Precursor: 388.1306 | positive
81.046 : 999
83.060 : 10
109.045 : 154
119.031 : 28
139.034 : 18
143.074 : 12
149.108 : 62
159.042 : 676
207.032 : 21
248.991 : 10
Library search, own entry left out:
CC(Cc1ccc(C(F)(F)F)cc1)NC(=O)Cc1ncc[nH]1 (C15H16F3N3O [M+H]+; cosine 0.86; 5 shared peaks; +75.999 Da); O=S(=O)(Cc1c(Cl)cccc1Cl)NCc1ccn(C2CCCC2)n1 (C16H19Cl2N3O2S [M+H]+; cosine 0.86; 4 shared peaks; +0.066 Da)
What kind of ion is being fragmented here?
[M+H]+
Neutral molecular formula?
C17H20F3N3O2S
Best-matching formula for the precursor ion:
C17H21F3N3O2S+
Write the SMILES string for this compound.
c1cn(C2CCCC2)nc1CNS(=O)(=O)Cc1cccc(C(F)(F)F)c1
Which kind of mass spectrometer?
Bruker timsTOF Pro 2
CE:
60 eV
Collision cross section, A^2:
185.4
